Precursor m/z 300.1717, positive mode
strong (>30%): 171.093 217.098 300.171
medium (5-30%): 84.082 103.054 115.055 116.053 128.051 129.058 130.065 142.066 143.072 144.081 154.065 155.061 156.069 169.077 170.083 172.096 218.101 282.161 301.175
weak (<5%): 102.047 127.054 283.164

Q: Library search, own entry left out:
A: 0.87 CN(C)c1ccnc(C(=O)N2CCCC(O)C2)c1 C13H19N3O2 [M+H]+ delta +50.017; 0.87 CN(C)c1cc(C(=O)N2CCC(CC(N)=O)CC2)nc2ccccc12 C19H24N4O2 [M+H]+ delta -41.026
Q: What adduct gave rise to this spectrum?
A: [M+H]+
Q: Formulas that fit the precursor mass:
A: C17H21N3O2 (+3.5 ppm), C12H27FNO4P (-5.8 ppm), C12H21F4N3O (+7.8 ppm); 22 CHNOPSFCl formulas within 10 ppm
Q: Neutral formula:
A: C17H21N3O2
Q: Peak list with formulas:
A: 171.093 C11H11N2+; 156.069 C10H8N2+; 129.058 C9H7N+
Q: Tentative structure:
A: CN(C)c1cc(C(=O)N2CCCC2CO)nc2ccccc12
Q: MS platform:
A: Bruker timsTOF Pro 2
Q: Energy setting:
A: 20/40/60 eV combined
